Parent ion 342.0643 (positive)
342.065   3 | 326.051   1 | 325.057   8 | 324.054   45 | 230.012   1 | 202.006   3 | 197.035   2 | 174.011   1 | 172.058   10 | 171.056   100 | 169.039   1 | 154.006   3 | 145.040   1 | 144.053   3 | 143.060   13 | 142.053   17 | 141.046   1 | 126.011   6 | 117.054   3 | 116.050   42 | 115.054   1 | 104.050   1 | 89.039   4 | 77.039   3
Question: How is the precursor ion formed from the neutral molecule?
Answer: [M+H]+
Question: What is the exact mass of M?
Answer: 341.0567
Question: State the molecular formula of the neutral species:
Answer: C17H12ClN3O3
Question: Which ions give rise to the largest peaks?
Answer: 324.054 C17H11ClN3O2+; 171.056 C10H7N2O+; 142.053 C9H6N2+
Question: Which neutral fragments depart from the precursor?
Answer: H2O (water) to 324.054
Question: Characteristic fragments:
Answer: 77.039 = phenyl
Question: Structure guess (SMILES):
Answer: N(C(=O)c1cc(C(=O)O)nn1-c1ccccc1)c1ccccc1Cl
Question: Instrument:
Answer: Bruker timsTOF Pro 2
Question: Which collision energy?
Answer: 40 eV
Question: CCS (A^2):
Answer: 180.7
